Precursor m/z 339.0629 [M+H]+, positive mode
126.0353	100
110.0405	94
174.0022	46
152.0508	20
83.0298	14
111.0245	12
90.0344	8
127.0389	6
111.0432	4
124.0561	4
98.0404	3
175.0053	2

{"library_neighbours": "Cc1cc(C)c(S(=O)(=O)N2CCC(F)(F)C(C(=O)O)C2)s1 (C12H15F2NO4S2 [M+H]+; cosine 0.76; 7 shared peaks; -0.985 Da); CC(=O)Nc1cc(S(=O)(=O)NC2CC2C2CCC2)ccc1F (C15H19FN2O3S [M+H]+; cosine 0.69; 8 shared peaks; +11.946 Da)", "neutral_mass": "338.0548", "formula": "C12H13F3N2O4S", "fragments": "174.0022 C6H5FNO2S+; 152.0508 C8H7FNO+; 124.0561 C7H7FN+; 110.0405 C6H5FN+; 90.0344 C3H5FNO+; 83.0298 C2H5F2O+", "groups": "amide; sulfonamide; benzene ring; aryl fluoride", "smiles": "CC(=O)Nc1ccc(S(=O)(=O)N2CC(OC(F)F)C2)cc1F", "name": "N-(4-{[3-(difluoromethoxy)azetidin-1-yl]sulfonyl}-2-fluorophenyl)acetamide", "instrument": "Bruker timsTOF Pro 2", "collision_energy": "40 eV", "ccs": "173.4"}
